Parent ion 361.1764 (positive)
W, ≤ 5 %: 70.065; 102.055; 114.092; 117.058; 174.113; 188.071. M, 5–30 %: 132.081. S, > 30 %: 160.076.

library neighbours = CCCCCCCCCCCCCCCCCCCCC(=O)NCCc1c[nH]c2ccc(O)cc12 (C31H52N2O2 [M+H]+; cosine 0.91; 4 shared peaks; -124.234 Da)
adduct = [M+H]+
neutral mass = 360.1685
formula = C19H24N2O5
fragments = 174.113 C8H16NO3+, 160.076 C10H10NO+, 132.081 C9H10N+, 114.092 C6H12NO+
smiles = CN1C(=O)CC(C(=O)N(CCC(=O)O)C2CCOCC2)c2ccccc21
instrument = Bruker timsTOF Pro 2
collision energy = 40 eV
ccs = 179.5
